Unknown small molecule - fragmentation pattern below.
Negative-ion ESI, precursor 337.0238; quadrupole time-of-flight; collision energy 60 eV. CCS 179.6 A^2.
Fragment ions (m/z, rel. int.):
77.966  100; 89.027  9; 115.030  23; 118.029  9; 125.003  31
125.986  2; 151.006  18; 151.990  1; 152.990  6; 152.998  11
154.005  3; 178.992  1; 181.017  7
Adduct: [M-H]-
Fragments: 118.029 C7H4NO-; 77.966 NO2S-
Formula: C12H13ClF2N2O3S
Rdbe: 6
Smiles: FC(F)CC1CN(C(=O)c2ccc(S(N)(=O)=O)c(Cl)c2)C1
Name: 2-chloro-4-[3-(2,2-difluoroethyl)azetidine-1-carbonyl]benzene-1-sulfonamide
